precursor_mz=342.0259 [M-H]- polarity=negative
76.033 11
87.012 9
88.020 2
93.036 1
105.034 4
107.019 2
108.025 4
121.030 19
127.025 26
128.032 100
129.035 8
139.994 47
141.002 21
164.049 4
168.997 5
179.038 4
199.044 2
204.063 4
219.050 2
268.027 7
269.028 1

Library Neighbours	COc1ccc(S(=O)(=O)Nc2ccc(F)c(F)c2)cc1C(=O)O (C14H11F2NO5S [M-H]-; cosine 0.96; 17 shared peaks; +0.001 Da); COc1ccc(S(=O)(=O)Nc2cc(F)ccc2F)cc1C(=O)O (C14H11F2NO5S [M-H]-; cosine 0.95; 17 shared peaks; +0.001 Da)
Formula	C14H11F2NO5S
Rdbe	9
Groups	carboxylic acid; methoxy; aniline nitrogen; sulfonamide; benzene ring; aryl fluoride
Smiles	COc1ccc(S(=O)(=O)Nc2cc(F)cc(F)c2)cc1C(=O)O
Name	5-[(3,5-difluorophenyl)sulfamoyl]-2-methoxybenzoic acid
Instrument	Bruker timsTOF Pro 2
Collision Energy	40 eV
Ccs	172.1
